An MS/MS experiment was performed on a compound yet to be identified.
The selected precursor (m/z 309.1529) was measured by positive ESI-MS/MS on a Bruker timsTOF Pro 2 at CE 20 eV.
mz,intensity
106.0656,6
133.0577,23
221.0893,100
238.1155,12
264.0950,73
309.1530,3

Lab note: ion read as [M+H]+, so M = 309.1529 - 1.0073 = 308.1456 Da.
27 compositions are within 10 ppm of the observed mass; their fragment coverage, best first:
C15H18F2N4O +2.5 ppm, 100%
C9H20N6O6 +3.9 ppm, 86%
C10H24N6OS2 +1.0 ppm, 81%
Preferred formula C15H18F2N4O -- +2.5 ppm, RDBE 8, strongest fragment support.
Assigned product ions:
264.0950 C13H12F2N3O+, loss of dimethylamine or ethylamine (C2H7N)
238.1155 C12H14F2N3+, loss of C3H5NO
221.0893 C12H11F2N2+, loss of C3H8N2O
133.0577 C5H7F2N2+, loss of C10H12N2O
106.0656 C7H8N+, loss of C8H11F2N3O
Proposed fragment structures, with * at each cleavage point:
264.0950 *C(=O)NC(Cc1nccn1C(F)F)c1ccccc1
238.1155 *NC(Cc1nccn1C(F)F)c1ccccc1
221.0893 *C(Cc1nccn1C(F)F)c1ccccc1
133.0577 *Cc1nccn1C(F)F
The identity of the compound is CCNC(=O)NC(Cc1nccn1C(F)F)c1ccccc1, formula C15H18F2N4O.
Note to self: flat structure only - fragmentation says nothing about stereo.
